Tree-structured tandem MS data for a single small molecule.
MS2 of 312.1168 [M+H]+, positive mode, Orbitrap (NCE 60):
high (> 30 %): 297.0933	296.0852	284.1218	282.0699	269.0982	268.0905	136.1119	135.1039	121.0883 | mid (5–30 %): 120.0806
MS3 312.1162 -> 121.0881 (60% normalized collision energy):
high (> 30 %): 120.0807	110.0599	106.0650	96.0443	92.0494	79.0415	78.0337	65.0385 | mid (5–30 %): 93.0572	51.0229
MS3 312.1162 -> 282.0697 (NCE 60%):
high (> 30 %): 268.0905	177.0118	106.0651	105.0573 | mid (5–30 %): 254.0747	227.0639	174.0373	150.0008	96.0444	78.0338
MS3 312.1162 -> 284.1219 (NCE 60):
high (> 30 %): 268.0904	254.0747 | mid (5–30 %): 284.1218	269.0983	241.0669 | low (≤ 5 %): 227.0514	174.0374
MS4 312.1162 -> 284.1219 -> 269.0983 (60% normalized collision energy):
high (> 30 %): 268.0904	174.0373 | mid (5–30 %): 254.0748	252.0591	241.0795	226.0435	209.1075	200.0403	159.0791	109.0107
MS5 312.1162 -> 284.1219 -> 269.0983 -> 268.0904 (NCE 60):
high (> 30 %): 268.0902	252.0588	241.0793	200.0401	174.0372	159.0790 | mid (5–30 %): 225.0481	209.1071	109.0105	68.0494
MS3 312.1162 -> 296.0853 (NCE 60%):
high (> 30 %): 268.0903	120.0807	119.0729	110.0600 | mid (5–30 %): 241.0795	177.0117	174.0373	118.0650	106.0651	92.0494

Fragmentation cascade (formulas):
C17H18N3OS+ -(C9H7N2OS)-> C8H11N+
C17H18N3OS+ -(C2H6)-> C15H12N3OS+
C17H18N3OS+ -(CO)-> C16H18N3S+ -(CH3)-> C15H15N3S+ -(H)-> C15H14N3S+
C17H18N3OS+ -(CH4)-> C16H14N3OS+
Top-ranked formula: C17H17N3OS. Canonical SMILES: C(C)(C)(C)c1cc(C(=O)Nc2nc3ccccc3s2)ccn1.
